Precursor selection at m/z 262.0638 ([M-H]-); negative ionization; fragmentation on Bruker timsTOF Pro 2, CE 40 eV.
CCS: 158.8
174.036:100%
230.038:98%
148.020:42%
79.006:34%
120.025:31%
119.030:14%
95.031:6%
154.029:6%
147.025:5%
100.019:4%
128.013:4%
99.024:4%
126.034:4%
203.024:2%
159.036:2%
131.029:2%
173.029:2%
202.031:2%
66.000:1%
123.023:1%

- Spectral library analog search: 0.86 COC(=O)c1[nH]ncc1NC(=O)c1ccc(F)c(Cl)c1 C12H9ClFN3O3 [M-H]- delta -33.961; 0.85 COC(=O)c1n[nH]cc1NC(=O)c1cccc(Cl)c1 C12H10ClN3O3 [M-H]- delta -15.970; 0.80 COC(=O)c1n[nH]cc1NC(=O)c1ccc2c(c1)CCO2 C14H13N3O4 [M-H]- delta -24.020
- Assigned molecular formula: C12H10FN3O3
- Peak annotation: 230.038 C11H5FN3O2-, 120.025 C7H3FN-, 79.006 C4HNO-
- Mass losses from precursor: CH4O (methanol) to 230.038
- Structure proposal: COC(=O)c1n[nH]cc1NC(=O)c1cccc(F)c1
